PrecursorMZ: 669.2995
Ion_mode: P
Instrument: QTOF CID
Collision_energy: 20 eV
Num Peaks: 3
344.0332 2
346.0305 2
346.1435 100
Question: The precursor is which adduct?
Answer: [2M+Na]+
Question: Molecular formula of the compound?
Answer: C17H22FNO4
Question: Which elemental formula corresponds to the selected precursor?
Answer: C34H44F2N2NaO8+
